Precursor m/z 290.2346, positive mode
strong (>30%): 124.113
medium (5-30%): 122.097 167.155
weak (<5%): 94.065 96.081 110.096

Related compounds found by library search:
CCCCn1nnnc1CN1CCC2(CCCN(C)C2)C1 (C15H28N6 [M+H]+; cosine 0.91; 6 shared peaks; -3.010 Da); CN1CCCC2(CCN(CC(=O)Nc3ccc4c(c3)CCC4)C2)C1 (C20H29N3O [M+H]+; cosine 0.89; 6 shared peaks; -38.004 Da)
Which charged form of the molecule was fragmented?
[M+H]+
Formulas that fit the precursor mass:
C13H28FN5O (-1.6 ppm), C16H27N5 (+2.3 ppm), C15H32ClN3 (-4.0 ppm), C15H31NO4 (+7.0 ppm), C13H31N5S (-9.3 ppm)
Deduce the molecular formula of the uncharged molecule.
C16H27N5
Output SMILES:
Cc1nnc(CN2CCC3(CCCN(C)C3)C2)n1C1CC1
MS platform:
Bruker timsTOF Pro 2
CE:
40 eV
CCS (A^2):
167.8
